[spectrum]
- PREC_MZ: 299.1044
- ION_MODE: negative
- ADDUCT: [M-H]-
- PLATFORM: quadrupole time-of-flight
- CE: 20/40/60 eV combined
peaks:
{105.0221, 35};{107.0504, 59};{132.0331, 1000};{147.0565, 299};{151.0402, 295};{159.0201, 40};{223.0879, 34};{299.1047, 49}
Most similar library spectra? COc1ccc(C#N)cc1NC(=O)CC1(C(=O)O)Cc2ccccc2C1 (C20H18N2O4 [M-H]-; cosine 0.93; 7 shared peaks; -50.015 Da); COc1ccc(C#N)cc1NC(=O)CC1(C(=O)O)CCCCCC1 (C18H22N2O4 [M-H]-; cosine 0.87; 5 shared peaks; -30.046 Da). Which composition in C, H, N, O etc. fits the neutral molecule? C16H16N2O4. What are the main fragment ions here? 159.0201 C8H3N2O2-; 151.0402 C8H7O3-; 147.0565 C8H7N2O-; 132.0331 C7H4N2O-; 107.0504 C7H7O-. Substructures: carboxylic acid, amide, methoxy, nitrile, benzene ring. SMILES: COc1ccc(C#N)cc1NC(=O)C1CC=CCC1C(=O)O. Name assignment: 6-[(5-cyano-2-methoxyphenyl)carbamoyl]cyclohex-3-ene-1-carboxylic acid.
